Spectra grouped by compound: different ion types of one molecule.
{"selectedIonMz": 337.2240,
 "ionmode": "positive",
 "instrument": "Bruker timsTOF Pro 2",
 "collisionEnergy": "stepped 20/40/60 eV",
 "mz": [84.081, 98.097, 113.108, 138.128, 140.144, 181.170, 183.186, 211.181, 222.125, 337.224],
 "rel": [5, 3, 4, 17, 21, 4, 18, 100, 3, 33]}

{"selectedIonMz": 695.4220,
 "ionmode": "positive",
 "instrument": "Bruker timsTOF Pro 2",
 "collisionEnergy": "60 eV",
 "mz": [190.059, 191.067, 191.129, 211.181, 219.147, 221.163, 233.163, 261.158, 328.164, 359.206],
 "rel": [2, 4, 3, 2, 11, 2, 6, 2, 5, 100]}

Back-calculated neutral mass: 336.2167 from 337.2240 as [M+H]+, 336.2164 from 695.4220 as [2M+Na]+.
1. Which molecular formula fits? C17H28N4O3
2. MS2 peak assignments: from the [M+H]+ precursor, 211.181 C12H23N2O+; 183.186 C11H23N2+; 140.144 C9H18N+; 138.128 C9H16N+; 84.081 C5H10N+
3. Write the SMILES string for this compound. O=C(CN(C)C1CCCN(CC(C)(C)C)C1=O)Nc1cc(C)on1
